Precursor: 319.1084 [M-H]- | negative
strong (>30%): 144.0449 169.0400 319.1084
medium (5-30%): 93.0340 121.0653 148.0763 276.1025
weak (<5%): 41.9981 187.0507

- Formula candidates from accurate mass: C19H16N2O3 (-1.3 ppm), C10H18FN6O3P (-1.6 ppm), C8H18F2N4O7 (+4.1 ppm), C13H22Cl2N4O (-4.3 ppm); 29 CHNOPSFCl formulas within 5 ppm
- Molecular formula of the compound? C19H16N2O3
- Best-matching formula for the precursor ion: C19H15N2O3-
- Peak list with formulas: 169.0400 C10H5N2O-, 144.0449 C9H6NO-, 93.0340 C6H5O-
- Inferred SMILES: O1c2ccccc2C(NC(=O)c2c[nH]c(=O)c3ccccc23)C1C
- MS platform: Orbitrap ID-X
- Which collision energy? merged NCE 20/30/60
